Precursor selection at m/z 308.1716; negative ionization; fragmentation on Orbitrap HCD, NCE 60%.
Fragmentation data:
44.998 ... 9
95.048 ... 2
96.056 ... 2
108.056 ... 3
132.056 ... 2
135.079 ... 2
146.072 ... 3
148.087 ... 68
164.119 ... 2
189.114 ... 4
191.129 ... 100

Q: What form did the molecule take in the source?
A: [M+HCOO]-
Q: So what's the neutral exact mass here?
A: 263.1746
Q: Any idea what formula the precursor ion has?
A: C14H22N5O3-
Q: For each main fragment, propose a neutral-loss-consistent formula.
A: 191.129 C10H15N4-; 189.114 C10H13N4-; 148.087 C8H10N3-; 146.072 C8H8N3-
Q: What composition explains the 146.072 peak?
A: C8H8N3-
Q: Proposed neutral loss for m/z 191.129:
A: C4H7NO3
Q: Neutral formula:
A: C13H21N5O
Q: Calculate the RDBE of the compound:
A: 6
Q: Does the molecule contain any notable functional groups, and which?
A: urea, pyrrolidine
Q: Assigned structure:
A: N1(C(=O)NCC)CC(c2n[nH]c(C)n2)C(C2CC2)C1
